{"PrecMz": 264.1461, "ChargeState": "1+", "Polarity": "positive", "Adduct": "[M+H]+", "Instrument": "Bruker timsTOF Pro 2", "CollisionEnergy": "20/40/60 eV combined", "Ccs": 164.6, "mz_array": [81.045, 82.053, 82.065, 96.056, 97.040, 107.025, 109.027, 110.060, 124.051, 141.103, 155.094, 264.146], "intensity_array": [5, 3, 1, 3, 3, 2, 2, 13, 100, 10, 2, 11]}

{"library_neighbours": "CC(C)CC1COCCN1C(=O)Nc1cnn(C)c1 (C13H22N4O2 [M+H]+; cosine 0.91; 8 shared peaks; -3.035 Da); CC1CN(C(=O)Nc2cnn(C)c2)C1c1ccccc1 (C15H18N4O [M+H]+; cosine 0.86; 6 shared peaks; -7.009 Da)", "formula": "C12H17N5O2", "smiles": "Cc1noc(C)c1CN(C)C(=O)Nc1cnn(C)c1"}
